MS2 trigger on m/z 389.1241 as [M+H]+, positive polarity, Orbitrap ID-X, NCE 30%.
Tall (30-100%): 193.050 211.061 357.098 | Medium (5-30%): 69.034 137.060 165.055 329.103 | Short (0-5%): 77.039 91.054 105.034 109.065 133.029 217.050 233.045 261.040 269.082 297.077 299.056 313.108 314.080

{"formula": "C20H20O8", "groups": "ester, ketone, methoxy, benzene ring", "smiles": "CC=Cc1occ(C(=O)c2c(OC)cc(OC)cc2C(=O)OC)c(=O)c1OC", "name": "3-O-methylfunicone"}
